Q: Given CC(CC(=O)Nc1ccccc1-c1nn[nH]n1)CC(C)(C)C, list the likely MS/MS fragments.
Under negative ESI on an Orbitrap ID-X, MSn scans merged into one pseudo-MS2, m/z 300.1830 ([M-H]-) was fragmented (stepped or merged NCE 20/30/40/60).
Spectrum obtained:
30-100%: 104.0500 [C7H6N-]	272.1751	300.1808 [C16H22N5O-]
5-30%: 41.9981 [CNO-]	103.0422 [C7H5N-]	139.1122 [C9H15O-]	145.0526	244.1694
0-5%: 50.0033	102.0344 [C7H4N-]	131.0369	156.1384 [C9H18NO-]
